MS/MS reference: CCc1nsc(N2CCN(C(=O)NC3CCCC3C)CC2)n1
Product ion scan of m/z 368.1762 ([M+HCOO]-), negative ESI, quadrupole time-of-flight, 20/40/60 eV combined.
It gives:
big peaks: [197.087 [C8H13N4S-]; 322.170 [C15H24N5OS-]; 110.073 [C5H8N3-]]
small peaks: [142.042; 86.007]
CCS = 195.8
